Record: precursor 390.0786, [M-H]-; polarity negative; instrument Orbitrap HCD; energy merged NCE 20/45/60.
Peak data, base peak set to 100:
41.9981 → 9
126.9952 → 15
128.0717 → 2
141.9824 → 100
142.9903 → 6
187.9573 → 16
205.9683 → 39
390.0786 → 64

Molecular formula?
C16H22ClNO6S
What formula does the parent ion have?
C16H21ClNO6S-
Fragment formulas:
205.9683 C6H5ClNO3S-, 187.9573 C6H3ClNO2S-, 126.9952 C6H4ClO-
Lost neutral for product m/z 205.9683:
C10H16O3
Are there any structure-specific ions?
41.9981 = cyanate
Q: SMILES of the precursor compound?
COCC(C)Oc1ccc(Cl)cc1S(=O)(=O)NC(=O)C1CCCOC1
